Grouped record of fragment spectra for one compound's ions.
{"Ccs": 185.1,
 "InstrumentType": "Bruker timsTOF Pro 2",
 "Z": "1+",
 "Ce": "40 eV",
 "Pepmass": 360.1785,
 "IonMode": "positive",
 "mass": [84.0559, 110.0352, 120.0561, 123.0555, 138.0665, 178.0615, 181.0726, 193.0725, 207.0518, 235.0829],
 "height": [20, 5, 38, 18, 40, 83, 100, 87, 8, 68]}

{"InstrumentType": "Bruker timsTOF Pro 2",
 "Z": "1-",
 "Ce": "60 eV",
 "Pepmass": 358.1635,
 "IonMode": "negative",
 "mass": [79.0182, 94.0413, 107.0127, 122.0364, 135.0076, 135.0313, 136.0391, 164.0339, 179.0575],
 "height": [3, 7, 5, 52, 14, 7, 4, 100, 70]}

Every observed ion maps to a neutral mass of 359.1712 from 360.1785 as [M+H]+; 359.1708 from 358.1635 as [M-H]-.
{"formula": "C16H21N7O3", "fragments": "from the [M+H]+ precursor, 235.0829 C10H11N4O3+; 193.0725 C8H9N4O2+; 181.0726 C7H9N4O2+; 178.0615 C8H8N3O2+; 138.0665 C6H8N3O+", "smiles": "CC(C)n1nccc1NC(=O)CCn1cnc2c1c(=O)n(C)c(=O)n2C"}
